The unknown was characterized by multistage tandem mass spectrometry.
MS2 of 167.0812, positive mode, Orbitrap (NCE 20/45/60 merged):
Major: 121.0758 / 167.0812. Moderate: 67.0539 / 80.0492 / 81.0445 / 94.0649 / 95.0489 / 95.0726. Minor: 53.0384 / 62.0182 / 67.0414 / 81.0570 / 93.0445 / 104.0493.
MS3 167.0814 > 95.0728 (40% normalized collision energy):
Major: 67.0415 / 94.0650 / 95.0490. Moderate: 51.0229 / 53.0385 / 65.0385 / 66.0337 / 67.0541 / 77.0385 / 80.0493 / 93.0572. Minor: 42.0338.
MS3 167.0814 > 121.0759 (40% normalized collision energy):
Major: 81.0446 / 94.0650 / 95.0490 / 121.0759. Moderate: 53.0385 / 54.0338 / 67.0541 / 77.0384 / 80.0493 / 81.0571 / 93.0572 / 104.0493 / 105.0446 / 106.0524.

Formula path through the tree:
C8H11N2O2+ -(CH2O2)-> C7H9N2+
Precursor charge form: [M+H]+. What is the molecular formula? C8H10N2O2. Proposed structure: C(=O)(O)C1CCCc2[nH]ncc21.
